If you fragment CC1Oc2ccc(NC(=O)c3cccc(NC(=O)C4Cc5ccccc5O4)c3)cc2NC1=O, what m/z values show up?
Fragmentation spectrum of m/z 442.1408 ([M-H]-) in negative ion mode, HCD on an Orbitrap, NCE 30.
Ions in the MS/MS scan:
- abundant, above 30% of base peak: 296.1034 [C16H14N3O3-],262.1302
- less abundant, 5-30%: 268.1085 [C15H14N3O2-],111.0247 [C9H3-],442.1410 [C25H20N3O5-]
- low abundance, below 5%: 386.1142 [C22H16N3O4-],119.0498 [C8H7O-]
